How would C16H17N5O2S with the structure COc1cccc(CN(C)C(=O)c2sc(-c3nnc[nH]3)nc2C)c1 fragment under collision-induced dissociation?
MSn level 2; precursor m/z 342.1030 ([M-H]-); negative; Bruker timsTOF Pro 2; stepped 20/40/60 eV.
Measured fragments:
70.9967 [10.6] | 93.0211 [53.4] | 164.0163 [2.4] | 177.0243 [8.7] | 178.0309 [5.5] | 179.0400 [24.0] | 220.0286 [10.8] | 234.0588 [9.3] | 236.0601 [3.0] | 285.0817 [3.0] | 342.1032 [100.0]
Collision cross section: 180.8
